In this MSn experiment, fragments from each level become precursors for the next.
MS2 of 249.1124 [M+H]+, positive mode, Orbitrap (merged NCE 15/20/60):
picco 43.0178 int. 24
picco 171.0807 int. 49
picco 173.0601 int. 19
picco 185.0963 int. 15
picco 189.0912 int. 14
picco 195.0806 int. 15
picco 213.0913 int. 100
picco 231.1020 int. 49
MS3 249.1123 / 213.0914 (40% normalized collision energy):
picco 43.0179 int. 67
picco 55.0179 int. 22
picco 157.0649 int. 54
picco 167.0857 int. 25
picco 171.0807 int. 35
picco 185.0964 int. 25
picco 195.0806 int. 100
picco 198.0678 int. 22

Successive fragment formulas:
C14H17O4+, minus H4O2 gives C14H13O2+
Formula	C14H16O4
Smiles	O=C(C)CCCC1Cc2cccc(O)c2C(=O)O1
Name	3-(4-Oxopentyl)-8-hydroxy-3,4-dihydro-1H-2-benzopyran-1-one
Main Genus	Penicillium
